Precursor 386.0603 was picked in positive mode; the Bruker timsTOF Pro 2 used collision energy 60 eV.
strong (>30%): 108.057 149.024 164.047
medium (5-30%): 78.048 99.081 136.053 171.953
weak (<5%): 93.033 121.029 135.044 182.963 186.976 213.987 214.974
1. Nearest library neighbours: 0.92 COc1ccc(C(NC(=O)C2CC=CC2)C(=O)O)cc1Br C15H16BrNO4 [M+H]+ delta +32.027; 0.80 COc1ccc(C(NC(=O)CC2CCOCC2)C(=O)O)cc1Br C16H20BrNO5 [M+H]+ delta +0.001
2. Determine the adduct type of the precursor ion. [M+H]+
3. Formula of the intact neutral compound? C16H20BrNO5
4. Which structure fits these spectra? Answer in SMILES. COc1ccc(C(NC(=O)C2OC(C)CC2C)C(=O)O)cc1Br
